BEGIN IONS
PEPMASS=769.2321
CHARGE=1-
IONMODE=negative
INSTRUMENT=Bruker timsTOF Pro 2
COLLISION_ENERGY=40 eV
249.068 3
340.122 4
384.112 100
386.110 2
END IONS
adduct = [2M-H]-
formula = C20H20ClN3O3
smiles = O=C(O)C1COCCN1Cc1nc2cc(Cl)ccc2n1Cc1ccccc1
